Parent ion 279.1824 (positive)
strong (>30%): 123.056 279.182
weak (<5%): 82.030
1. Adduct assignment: [M+H]+
2. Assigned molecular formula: C14H22N4O2
3. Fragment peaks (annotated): 123.056 C6H7N2O+
4. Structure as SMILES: Cc1nn(C)cc1C(=O)N1CCOC2CCN(C)CC21
5. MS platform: Bruker timsTOF Pro 2
6. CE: stepped 20/40/60 eV
7. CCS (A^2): 171.0
